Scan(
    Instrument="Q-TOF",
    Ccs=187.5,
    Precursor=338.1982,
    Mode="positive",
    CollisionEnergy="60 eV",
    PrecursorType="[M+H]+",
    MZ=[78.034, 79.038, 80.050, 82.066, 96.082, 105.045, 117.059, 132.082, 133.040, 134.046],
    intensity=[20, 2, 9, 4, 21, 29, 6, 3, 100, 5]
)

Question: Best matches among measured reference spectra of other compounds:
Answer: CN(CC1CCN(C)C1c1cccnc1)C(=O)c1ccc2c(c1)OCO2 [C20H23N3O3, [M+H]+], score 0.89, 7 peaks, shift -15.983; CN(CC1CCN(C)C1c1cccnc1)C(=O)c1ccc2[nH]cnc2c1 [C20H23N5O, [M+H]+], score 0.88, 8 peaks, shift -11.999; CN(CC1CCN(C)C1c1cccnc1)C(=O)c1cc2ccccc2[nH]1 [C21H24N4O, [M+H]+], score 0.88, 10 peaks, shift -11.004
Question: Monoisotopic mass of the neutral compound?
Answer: 337.1903
Question: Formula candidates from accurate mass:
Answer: C19H23N5O (+2.0 ppm), C15H28FNO6 (+2.5 ppm), C16H29F2NO2S (+6.6 ppm), C17H33Cl2NO (-8.9 ppm); 23 CHNOPSFCl formulas within 10 ppm
Question: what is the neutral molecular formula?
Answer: C19H23N5O
Question: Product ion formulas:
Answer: 133.040 C7H5N2O+, 105.045 C6H5N2+, 96.082 C6H10N+
Question: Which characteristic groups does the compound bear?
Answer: amide; tertiary amine; nitrile; pyridine; pyrrolidine
Question: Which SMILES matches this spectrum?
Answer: CN(CC1CCN(C)C1c1cccnc1)C(=O)c1cc(C#N)cn1C
Question: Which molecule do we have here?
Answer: 4-cyano-N,1-dimethyl-N-{[(2R,3S)-1-methyl-2-(pyridin-3-yl)pyrrolidin-3-yl]methyl}-1H-pyrrole-2-carboxamide
